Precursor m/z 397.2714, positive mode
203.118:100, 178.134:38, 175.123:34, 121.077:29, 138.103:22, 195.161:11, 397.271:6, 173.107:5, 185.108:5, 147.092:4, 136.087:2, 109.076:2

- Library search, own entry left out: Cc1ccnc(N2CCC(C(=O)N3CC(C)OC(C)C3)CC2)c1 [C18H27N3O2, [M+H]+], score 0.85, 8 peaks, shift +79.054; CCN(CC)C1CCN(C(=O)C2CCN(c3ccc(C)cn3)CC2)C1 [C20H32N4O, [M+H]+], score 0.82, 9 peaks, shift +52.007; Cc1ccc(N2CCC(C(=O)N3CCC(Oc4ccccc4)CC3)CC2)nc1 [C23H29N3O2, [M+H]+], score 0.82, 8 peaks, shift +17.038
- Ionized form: [M+H]+
- Neutral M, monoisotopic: 396.2638
- Formulas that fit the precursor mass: C19H41FN2OS2 (-0.8 ppm), C22H32N6O (+0.9 ppm), C19H33FN6O2 (-2.0 ppm), C17H32F4N6 (+4.2 ppm); 37 CHNOPSFCl formulas within 10 ppm
- What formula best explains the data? C22H32N6O
- Determine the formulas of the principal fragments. 203.118 C12H15N2O+, 178.134 C10H16N3+, 175.123 C11H15N2+, 138.103 C7H12N3+, 121.077 C7H9N2+
- Putative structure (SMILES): CCC(NC(=O)C1CCN(c2ccc(C)cn2)CC1)c1nnc2n1CCCCC2
- Instrument: Bruker timsTOF Pro 2
- Which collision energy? 40 eV
- CCS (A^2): 193.3
